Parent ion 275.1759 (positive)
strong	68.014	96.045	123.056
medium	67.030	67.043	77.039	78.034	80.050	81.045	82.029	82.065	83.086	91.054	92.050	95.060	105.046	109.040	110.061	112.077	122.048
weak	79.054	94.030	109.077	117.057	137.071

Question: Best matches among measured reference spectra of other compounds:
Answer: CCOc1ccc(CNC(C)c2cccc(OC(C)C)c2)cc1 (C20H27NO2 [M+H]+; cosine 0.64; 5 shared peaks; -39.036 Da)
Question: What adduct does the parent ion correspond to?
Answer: [M+H]+
Question: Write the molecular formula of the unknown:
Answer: C16H22N2O2
Question: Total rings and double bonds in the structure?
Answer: 7
Question: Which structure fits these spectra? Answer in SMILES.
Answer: C#CCN(C(=O)c1c(CC)noc1C)C1CCCCC1
Question: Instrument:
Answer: Bruker timsTOF Pro 2
Question: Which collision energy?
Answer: 60 eV
Question: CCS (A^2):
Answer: 162.9
